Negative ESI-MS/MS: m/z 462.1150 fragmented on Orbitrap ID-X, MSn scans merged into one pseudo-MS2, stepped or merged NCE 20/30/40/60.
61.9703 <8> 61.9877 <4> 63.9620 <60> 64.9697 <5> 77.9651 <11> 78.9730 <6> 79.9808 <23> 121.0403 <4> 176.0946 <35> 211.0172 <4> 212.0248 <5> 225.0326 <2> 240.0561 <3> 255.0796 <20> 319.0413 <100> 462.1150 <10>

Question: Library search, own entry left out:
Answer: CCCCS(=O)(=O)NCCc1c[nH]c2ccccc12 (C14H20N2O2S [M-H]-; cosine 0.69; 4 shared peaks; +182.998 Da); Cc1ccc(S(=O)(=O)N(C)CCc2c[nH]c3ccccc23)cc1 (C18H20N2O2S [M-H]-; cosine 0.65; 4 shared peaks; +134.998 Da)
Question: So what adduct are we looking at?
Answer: [M-H]-
Question: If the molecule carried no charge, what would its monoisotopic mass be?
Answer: 463.1236
Question: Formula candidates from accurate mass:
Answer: C21H25N3O5S2 (-2.8 ppm), C17H27ClN5O4PS (+2.8 ppm), C18H20F3N3O8 (+4.4 ppm), C27H18ClN5O (+4.9 ppm); 152 CHNOPSFCl formulas within 5 ppm
Question: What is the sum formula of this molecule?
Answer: C21H25N3O5S2
Question: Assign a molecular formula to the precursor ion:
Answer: C21H24N3O5S2-
Question: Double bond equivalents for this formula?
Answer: 11
Question: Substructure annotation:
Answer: methoxy, aniline nitrogen, sulfonamide, benzene ring, indole
Question: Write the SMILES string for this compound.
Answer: COc1ccc(N2CCCCS2(=O)=O)cc1S(=O)(=O)NCCc1c[nH]c2ccccc12
